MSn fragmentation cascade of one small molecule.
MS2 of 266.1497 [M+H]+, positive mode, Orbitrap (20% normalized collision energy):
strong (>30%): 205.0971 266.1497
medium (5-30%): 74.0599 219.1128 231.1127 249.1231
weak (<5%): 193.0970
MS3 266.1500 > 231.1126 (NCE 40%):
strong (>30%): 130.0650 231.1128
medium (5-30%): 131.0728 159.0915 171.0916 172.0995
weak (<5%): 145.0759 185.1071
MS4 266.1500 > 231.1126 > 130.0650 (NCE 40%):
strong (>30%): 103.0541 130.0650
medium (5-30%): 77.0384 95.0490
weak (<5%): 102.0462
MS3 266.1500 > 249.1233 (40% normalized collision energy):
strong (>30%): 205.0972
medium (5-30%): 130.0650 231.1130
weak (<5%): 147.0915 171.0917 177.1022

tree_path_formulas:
C13H20N3O3+ -(H5NO)-> C13H15N2O2+ -(C4H7NO2)-> C9H8N+
C13H20N3O3+ -(H3N)-> C13H17N2O3+
Question: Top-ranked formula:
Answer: C13H19N3O3
Question: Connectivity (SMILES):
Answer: NCC(O)CNc1ccc(N2CCOCC2=O)cc1
Question: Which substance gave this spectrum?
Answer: 4-[4-[[(2S)-3-amino-2-hydroxypropyl]amino]phenyl]morpholin-3-one
